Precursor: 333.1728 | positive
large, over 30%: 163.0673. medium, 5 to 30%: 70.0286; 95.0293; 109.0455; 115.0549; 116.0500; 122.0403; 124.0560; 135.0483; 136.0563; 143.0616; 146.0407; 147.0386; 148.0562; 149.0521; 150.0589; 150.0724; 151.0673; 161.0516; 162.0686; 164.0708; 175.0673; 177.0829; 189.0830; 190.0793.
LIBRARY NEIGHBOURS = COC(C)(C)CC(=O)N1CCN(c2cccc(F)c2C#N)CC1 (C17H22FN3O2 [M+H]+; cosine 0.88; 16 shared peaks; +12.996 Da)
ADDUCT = [M+H]+
FORMULA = C17H21FN4O2
FRAGMENTS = 163.0673 C9H8FN2+; 146.0407 C9H5FN+; 136.0563 C8H7FN+
DIAGNOSTIC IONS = 109.0455 = fluorobenzyl
GROUPS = aniline nitrogen, nitrile, urea, benzene ring, piperazine, aryl fluoride
SMILES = N#Cc1c(F)cccc1N1CCN(C(=O)NCC2CCCO2)CC1
INSTRUMENT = Bruker timsTOF Pro 2
COLLISION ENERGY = 60 eV
CCS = 173.8
